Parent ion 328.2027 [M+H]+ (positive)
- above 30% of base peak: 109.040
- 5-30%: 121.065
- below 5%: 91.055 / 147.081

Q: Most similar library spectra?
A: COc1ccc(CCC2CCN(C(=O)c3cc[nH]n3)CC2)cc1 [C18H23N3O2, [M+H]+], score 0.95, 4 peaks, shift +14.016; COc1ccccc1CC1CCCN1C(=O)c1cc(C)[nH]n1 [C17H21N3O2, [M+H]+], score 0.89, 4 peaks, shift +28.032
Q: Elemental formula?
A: C19H25N3O2
Q: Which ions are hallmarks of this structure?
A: 121.065 = methoxybenzyl
Q: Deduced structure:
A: COc1ccc(CCC2CCN(C(=O)c3cc(C)n[nH]3)CC2)cc1
Q: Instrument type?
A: Bruker timsTOF Pro 2
Q: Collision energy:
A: 60 eV
Q: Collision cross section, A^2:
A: 185.5
